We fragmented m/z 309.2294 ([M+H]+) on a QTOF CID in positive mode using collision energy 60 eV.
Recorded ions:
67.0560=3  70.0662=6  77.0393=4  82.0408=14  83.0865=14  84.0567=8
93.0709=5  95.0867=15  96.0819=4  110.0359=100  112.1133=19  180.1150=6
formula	C16H28N4O2
smiles	CC(C)CCn1ccc(NC(=O)N2CCCC(C)(O)CC2)n1
